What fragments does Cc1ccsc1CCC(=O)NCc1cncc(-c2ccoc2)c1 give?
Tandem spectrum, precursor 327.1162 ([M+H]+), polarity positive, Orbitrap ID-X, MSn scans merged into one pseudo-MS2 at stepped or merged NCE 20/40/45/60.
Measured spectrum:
| m/z | rel. int. | ion |
|---|---|---|
| 95.049 | 16 |  |
| 103.054 | 19 |  |
| 111.026 | 43 | C6H7S+ |
| 130.065 | 14 | C9H8N+ |
| 146.060 | 14 | C9H8NO+ |
| 158.060 | 35 | C10H8NO+ |
| 175.087 | 41 | C10H11N2O+ |
| 327.116 | 100 | C18H19N2O2S+ |
